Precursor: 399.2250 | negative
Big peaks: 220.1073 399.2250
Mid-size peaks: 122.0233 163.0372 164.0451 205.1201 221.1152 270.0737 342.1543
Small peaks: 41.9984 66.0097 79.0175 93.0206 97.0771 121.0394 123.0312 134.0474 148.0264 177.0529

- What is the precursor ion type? [M-H]-
- Assigned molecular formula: C19H28N8O2
- Top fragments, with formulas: 270.0737 C11H8N7O2-, 221.1152 C9H13N6O-, 220.1073 C9H12N6O-, 205.1201 C9H13N6-, 163.0372 C5H3N6O-
- Which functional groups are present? tertiary amine, pyridine, imidazole, pyrimidine
- Enter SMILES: CCCCNc1nc(N)c2[nH]c(=O)n(Cc3ccc(OCCN(C)C)nc3)c2n1
- Which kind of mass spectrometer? Orbitrap ID-X, MSn scans merged into one pseudo-MS2
- Energy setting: NCE 20/40/45/60 merged
